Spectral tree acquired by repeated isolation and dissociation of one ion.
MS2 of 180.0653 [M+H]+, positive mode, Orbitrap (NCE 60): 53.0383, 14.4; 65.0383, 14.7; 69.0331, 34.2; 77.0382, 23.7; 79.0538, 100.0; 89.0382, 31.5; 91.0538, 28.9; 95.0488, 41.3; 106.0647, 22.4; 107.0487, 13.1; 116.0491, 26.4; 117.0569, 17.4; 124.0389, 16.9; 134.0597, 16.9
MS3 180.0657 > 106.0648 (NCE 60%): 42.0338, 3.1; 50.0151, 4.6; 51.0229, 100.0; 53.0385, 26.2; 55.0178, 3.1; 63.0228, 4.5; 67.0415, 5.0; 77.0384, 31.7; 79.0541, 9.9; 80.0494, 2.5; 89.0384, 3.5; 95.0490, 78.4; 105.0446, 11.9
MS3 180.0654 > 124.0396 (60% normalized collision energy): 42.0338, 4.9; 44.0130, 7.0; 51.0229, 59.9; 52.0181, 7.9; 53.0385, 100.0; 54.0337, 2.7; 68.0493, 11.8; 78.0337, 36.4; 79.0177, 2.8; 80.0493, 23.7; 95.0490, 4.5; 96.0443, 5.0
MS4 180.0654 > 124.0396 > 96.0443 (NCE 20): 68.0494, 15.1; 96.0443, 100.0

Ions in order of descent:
C9H10NO3+ -(C2H2O3)-> C7H8N+
C9H10NO3+ -(C3H4O)-> C6H6NO2+ -(CO)-> C5H6NO+
formula	C9H9NO3
smiles	O=C(O)c1cc(C2CC2)[nH]c(=O)c1
name	6-cyclopropyl-2-oxo-1,2-dihydropyridine-4-carboxylic acid
